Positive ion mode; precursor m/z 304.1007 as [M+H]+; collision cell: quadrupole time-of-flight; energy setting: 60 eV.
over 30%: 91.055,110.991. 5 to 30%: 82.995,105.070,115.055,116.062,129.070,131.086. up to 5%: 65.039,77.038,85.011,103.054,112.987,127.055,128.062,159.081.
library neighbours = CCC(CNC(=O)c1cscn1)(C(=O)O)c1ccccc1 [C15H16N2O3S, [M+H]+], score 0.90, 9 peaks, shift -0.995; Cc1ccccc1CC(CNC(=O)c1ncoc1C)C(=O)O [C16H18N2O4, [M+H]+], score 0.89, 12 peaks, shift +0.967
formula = C16H17NO3S
smiles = Cc1ccccc1CC(CNC(=O)c1ccsc1)C(=O)O
